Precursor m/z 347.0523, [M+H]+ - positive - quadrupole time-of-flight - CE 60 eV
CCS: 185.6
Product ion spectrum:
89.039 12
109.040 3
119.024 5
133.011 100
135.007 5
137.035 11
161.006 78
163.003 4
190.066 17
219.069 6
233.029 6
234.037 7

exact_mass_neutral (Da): 346.0446. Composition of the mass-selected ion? C16H15N2O3S2+. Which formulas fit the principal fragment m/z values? 234.037 C15H8NS+, 161.006 C9H5OS+, 133.011 C8H5S+. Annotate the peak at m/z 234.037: C15H8NS+. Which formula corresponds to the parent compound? C16H14N2O3S2. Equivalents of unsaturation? 11. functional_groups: amide, sulfonamide, benzene ring, thiophene. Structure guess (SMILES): c1cc2cc(C(=O)Nc3cccc(S(=O)(=O)NC)c3)ccc2s1. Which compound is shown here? N-[3-(methylsulfamoyl)phenyl]-1-benzothiophene-5-carboxamide.
